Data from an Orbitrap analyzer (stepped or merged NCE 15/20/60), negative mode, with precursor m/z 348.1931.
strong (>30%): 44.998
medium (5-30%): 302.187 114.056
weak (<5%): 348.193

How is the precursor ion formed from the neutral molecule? [M+HCOO]-. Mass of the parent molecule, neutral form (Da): 303.1947. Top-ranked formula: C17H25N3O2. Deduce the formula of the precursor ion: C18H26N3O4-. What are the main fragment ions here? 302.187 C17H24N3O2-, 114.056 C5H8NO2-. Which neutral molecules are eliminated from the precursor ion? CH2O2 (formic acid from the adduct) to 302.187. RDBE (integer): 7. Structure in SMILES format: CC(O)CCNC(=O)Nc1ccccc1N1CC2CCC1C2.
